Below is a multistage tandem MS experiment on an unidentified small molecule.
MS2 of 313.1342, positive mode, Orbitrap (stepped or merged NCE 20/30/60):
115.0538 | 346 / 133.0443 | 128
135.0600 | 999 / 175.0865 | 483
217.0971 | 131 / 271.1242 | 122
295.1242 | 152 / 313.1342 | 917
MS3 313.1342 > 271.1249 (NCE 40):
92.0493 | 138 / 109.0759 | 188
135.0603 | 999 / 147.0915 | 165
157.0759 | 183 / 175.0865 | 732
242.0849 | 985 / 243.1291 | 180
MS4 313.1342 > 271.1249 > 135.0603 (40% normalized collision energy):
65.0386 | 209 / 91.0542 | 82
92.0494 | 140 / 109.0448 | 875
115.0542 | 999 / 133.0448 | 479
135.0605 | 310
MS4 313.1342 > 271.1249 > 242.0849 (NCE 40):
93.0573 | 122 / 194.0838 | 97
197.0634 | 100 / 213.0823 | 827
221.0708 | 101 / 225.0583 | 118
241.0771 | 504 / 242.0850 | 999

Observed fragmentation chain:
C18H18FN2O2+ -(C2H2O)-> C16H16FN2O+ -(C7H8N2O)-> C9H8F+
C18H18FN2O2+ -(C2H2O)-> C16H16FN2O+ -(C2H5)-> C14H11FN2O+
Adduct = [M+H]+
Formula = C18H17FN2O2
Smiles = CC(=O)Nc1cccc(NC(=O)C2(c3ccc(F)cc3)CC2)c1
